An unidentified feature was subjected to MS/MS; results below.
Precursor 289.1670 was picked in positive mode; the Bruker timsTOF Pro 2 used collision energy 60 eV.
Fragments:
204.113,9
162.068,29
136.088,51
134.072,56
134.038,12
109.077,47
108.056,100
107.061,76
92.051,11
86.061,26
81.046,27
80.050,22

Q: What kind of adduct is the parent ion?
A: [M+H]+
Q: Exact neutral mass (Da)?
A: 288.1586
Q: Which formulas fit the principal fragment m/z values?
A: 134.072 C7H8N3+; 108.056 C5H6N3+; 107.061 C6H7N2+
Q: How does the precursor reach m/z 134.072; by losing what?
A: C8H13NO2
Q: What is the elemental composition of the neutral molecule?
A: C15H20N4O2
Q: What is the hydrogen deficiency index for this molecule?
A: 8
Q: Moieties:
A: amide, pyrimidine
Q: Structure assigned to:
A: 4-(cyclopropylformamido)-N-(2-cyclopropylpyrimidin-5-yl)butanamide
Q: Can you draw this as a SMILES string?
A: C1CC1c1ncc(NC(=O)CCCNC(=O)C2CC2)cn1
